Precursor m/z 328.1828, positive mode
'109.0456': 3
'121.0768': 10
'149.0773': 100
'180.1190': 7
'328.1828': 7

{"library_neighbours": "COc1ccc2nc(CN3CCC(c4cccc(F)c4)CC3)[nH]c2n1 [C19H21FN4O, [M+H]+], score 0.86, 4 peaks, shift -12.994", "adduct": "[M+H]+", "formula": "C19H22FN3O", "fragments": "180.1190 C11H15FN+, 149.0773 C10H10F+, 109.0456 C7H6F+", "smiles": "[nH]1ncc2c1CCCC2C(=O)N(C)C(c1ccc(F)cc1)C1CC1", "instrument": "Bruker timsTOF Pro 2", "collision_energy": "20 eV", "ccs": "178.3"}
